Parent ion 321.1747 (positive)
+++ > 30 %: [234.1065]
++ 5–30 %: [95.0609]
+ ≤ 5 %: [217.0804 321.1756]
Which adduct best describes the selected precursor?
[M+H]+
Proposed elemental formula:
C16H24N4OS
Precursor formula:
C16H25N4OS+
Major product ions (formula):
234.1065 C12H16N3S+; 95.0609 C5H7N2+
Functional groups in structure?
secondary amine; tertiary amine; morpholine; thiophene; imidazole
Structure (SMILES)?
Cc1ccc(C(CNCc2nccn2C)N2CCOCC2)s1
Instrument:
Bruker timsTOF Pro 2
Energy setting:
20 eV
Collision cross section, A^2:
172.8
